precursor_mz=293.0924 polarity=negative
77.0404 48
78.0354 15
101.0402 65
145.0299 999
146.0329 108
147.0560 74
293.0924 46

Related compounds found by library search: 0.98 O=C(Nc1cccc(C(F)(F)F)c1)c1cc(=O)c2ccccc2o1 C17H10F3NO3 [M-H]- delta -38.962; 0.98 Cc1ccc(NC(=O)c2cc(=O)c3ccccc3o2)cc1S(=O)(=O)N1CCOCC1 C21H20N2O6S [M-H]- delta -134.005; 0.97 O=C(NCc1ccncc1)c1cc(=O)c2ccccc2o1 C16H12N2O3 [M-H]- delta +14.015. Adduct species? [M-H]-. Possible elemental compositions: C17H14N2O3 (-2.6 ppm), C14H15FN2O4 (-6.5 ppm), C14H21ClF2S (-8.1 ppm), C9H18F4N2O2S (-9.6 ppm); 38 CHNOPSFCl formulas within 10 ppm. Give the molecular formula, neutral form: C17H14N2O3. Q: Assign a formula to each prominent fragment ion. 147.0560 C8H7N2O-, 145.0299 C9H5O2-, 101.0402 C8H5-, 77.0404 C6H5-. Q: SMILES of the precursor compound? CC(NC(=O)c1cc(=O)c2ccccc2o1)c1ccncc1. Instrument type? Bruker timsTOF Pro 2. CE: stepped 20/40/60 eV. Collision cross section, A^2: 172.6.
